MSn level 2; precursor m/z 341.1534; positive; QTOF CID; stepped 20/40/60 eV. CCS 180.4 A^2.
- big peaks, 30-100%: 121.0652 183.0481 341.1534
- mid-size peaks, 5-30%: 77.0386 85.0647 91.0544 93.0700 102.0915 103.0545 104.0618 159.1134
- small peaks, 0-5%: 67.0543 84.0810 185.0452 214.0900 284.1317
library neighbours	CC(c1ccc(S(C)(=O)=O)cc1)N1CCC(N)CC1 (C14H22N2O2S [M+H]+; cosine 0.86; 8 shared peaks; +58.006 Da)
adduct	[M+H]+
formula	C16H24N2O4S
fragments	183.0481 C9H11O2S+; 159.1134 C7H15N2O2+; 104.0618 C8H8+; 103.0545 C8H7+; 102.0915 C5H12NO+; 91.0544 C7H7+; 85.0647 C5H9O+; 77.0386 C6H5+
name	1-[1-(4-methanesulfonylphenyl)ethyl]-1-methyl-3-[(oxolan-2-yl)methyl]urea
smiles	C1CCC(CNC(=O)N(C)C(C)c2ccc(S(C)(=O)=O)cc2)O1
